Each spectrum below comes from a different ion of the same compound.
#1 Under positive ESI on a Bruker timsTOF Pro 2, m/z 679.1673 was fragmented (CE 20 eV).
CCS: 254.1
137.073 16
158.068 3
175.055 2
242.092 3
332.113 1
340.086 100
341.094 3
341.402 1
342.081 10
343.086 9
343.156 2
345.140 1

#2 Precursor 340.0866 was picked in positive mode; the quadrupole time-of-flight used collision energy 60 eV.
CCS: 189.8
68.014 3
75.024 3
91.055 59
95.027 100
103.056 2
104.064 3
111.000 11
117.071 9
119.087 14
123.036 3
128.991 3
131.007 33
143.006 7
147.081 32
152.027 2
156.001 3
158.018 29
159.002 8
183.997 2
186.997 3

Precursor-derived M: 339.0800 from 679.1673 as [2M+H]+, 339.0793 from 340.0866 as [M+H]+.
1. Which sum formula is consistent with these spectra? C15H15ClFN3O3
2. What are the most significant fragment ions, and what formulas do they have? from the [2M+H]+ precursor, 340.086 C15H16ClFN3O3+
3. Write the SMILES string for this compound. CCCn1cc(C(=O)NC(C(=O)O)c2ccc(Cl)c(F)c2)cn1
